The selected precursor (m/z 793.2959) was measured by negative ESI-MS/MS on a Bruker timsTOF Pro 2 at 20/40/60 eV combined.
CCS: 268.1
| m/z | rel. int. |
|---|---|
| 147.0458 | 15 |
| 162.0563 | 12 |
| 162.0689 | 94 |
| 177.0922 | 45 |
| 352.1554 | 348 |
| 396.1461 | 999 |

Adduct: [2M-H]-
Formula: C22H23NO6
Fragments: 396.1461 C22H22NO6-; 352.1554 C21H22NO4-; 177.0922 C11H13O2-; 162.0689 C10H10O2-
Groups: carboxylic acid, amide, methoxy, benzene ring
Smiles: COc1cc2c(cc1OC)C(CC(=O)O)N(C(=O)c1ccc3c(c1)CCO3)CC2
